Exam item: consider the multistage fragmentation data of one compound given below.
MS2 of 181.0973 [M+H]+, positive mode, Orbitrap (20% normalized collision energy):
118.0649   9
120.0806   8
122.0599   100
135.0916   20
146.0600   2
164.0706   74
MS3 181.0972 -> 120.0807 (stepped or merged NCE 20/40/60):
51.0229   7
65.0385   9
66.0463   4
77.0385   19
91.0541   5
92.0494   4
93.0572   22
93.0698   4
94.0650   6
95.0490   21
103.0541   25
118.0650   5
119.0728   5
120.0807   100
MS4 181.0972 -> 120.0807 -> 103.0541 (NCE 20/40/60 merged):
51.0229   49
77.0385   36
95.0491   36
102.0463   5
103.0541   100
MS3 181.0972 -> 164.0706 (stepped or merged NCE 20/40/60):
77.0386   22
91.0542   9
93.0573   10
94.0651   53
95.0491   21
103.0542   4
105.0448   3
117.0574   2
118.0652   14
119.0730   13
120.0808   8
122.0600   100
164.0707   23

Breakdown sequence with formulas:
C9H13N2O2+ -(CH3NO2)-> C8H10N+ -(H3N)-> C8H7+
C9H13N2O2+ -(H3N)-> C9H10NO2+
Question: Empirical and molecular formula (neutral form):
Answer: C9H12N2O2
Question: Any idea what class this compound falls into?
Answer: Amino acids, peptides, and analogues
Question: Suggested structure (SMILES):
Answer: Nc1ccc(CC(N)C(=O)O)cc1
Question: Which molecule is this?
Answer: 4-Amino-L-Phenylalanine
Question: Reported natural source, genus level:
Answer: Vigna
